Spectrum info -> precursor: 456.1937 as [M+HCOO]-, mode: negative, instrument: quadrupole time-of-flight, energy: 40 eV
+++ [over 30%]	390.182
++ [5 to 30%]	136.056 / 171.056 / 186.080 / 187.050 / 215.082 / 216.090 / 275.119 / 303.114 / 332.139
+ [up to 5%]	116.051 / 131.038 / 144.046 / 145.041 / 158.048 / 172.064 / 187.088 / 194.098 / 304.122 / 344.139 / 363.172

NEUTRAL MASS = 411.1958
CANDIDATE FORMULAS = C16H34N3O5PS (-0.4 ppm), C23H26FN3O3 (-0.8 ppm), C17H32Cl2FN5O (-3.2 ppm), C16H29N9S2 (-7.9 ppm); 91 CHNOPSFCl formulas within 10 ppm
FORMULA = C23H26FN3O3
SMILES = O=C(NC1CC1)c1cccc(CNC(=O)C(c2ccccc2F)N2CCOCC2)c1
